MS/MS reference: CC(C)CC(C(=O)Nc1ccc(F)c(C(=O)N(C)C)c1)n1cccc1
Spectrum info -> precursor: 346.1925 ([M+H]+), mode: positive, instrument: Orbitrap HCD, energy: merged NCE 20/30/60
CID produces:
strong (>30%): 80.049 [C5H6N+] 94.065 [C6H8N+] 136.112 [C9H14N+] 301.135 [C17H18FN2O2+] 346.192 [C19H25FN3O2+]
medium (5-30%): 91.054 183.093 [C9H12FN2O+] 218.096 245.072 [C13H10FN2O2+] 246.091
weak (<5%): 138.034 220.111
